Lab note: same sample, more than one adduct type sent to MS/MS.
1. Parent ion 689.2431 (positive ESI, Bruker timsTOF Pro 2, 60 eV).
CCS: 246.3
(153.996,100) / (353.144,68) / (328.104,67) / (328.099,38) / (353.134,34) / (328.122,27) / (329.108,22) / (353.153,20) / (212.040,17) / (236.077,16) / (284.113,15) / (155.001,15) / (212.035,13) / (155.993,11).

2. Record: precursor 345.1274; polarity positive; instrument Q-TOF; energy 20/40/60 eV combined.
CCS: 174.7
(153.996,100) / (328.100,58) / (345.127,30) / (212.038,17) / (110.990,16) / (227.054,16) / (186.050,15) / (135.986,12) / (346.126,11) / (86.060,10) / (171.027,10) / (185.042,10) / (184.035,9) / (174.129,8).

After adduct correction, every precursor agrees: 344.1179 from 689.2431 as [2M+H]+, 344.1201 from 345.1274 as [M+H]+.
{"formula": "C18H20N2O3S", "fragments": "from the [M+H]+ precursor, 328.100 C18H18NO3S+; 227.054 C14H11OS+; 212.038 C9H10NO3S+; 153.996 C6H4NO2S+; 110.990 C5H3OS+", "smiles": "c1cccc(C)c1C1CN(C(=O)c2cc(C(N)=O)cs2)C(C)CO1"}
